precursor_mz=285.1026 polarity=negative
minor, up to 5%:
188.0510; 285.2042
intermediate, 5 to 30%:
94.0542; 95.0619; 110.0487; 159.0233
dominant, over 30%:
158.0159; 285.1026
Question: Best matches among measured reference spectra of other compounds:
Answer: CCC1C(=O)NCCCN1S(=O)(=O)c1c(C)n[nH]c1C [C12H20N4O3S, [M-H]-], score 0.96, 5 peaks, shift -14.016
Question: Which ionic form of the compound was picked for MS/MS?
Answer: [M-H]-
Question: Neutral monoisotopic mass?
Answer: 286.1100
Question: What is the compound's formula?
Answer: C11H18N4O3S
Question: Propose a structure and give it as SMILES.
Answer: Cc1n[nH]c(C)c1S(=O)(=O)N(C)CC(=O)NC1CC1
Question: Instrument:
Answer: Bruker timsTOF Pro 2
Question: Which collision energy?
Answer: 20/40/60 eV combined
Question: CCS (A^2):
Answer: 158.1
